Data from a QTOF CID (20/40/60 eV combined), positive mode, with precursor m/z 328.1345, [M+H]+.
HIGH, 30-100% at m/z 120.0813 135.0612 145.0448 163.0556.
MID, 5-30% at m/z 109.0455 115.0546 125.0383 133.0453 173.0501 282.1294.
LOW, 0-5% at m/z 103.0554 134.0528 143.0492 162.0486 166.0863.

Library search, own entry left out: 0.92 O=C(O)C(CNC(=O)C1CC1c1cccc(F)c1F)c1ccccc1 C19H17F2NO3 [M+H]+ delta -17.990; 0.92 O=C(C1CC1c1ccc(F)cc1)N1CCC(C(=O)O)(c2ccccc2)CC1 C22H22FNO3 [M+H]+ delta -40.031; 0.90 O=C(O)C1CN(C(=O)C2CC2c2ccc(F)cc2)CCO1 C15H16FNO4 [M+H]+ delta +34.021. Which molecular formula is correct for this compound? C19H18FNO3. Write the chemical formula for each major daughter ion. 163.0556 C10H8FO+, 145.0448 C10H6F+, 135.0612 C9H8F+, 120.0813 C8H10N+, 115.0546 C9H7+. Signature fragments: 120.0813 = phenylalanine immonium; 109.0455 = fluorobenzyl. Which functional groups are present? carboxylic acid; amide; benzene ring; aryl fluoride. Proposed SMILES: c1ccc(CC(NC(=O)C2CC2c2ccc(F)cc2)C(=O)O)cc1.
